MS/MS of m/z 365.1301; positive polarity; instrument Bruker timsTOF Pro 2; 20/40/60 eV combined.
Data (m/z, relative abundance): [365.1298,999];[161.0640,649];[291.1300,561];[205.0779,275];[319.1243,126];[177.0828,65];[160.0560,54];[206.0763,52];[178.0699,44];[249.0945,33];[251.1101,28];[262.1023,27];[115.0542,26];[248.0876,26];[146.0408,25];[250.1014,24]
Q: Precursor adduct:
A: [M+H]+
Q: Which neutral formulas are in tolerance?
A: C21H17FN2O3 (+1.4 ppm), C12H24Cl2F2N4O2 (-4.4 ppm), C14H28ClF2O2PS (+6.6 ppm); 116 CHNOPSFCl formulas within 10 ppm
Q: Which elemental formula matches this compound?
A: C21H17FN2O3
Q: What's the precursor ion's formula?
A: C21H18FN2O3+
Q: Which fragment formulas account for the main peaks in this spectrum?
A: 319.1243 C20H16FN2O+; 291.1300 C19H16FN2+; 205.0779 C11H10FN2O+; 177.0828 C10H10FN2+; 161.0640 C10H8FN+; 160.0560 C10H7FN+
Q: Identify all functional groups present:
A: carboxylic acid; amide; benzene ring; pyridine; aryl fluoride
Q: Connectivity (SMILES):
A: Cc1cc(C(=O)NC2(C(=O)O)Cc3ccccc3C2)c2ccc(F)cc2n1
